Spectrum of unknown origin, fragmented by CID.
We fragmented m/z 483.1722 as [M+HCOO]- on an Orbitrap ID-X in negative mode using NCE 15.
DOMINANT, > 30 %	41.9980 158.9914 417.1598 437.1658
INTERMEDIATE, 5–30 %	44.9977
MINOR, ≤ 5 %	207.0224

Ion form [M+HCOO]-; neutral M computed as 483.1722 - 44.9982 = 438.1740.
Mass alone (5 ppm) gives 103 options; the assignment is C20H27FN4O4S, error +0.7 ppm, RDBE 9.
MS2 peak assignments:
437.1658 C20H26FN4O4S-, loss of formic acid from the adduct (CH2O2)
417.1598 C20H25N4O4S-, loss of CH3FO2
41.9980 CNO-, loss of C20H28FN3O5S; cyanate
Give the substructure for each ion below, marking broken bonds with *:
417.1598 *c1ccc(S(=O)(=O)CCc2noc(C(=O)NCCCN3CCCC(C)C3)n2)cc1
Record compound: 3-[2-(4-FLUOROBENZENESULFONYL)ETHYL]-N-[3-(3-METHYLPIPERIDIN-1-YL)PROPYL]-1,2,4-OXADIAZOLE-5-CARBOXAMIDE [C20H27FN4O4S] CC1CCCN(CCCNC(=O)c2nc(CCS(=O)(=O)c3ccc(F)cc3)no2)C1
